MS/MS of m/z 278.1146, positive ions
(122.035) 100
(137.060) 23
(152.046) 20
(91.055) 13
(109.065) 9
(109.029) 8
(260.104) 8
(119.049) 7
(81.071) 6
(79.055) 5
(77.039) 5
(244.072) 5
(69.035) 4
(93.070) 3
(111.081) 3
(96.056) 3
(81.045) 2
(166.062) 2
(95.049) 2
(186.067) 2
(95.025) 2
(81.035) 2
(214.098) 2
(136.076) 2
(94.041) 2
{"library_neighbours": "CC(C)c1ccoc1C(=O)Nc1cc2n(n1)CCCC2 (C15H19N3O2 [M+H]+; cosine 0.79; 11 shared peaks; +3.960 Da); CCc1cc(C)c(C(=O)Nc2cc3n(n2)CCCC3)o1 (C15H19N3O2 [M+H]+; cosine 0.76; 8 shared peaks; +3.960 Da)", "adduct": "[M+H]+", "candidate_formulas": "C13H15N3O4 (+3.9 ppm), C8H16ClN7O2 (+6.9 ppm), C13H16ClN5 (-7.6 ppm), C10H19N3O4S (-8.3 ppm), C8H13F2N7O2 (-9.2 ppm); 21 CHNOPSFCl formulas within 10 ppm", "formula": "C13H15N3O4", "smiles": "CC(C)c1ccoc1C(=O)Nc1ccn(CC(=O)O)n1", "instrument": "Bruker timsTOF Pro 2", "collision_energy": "40 eV", "ccs": "167.7"}
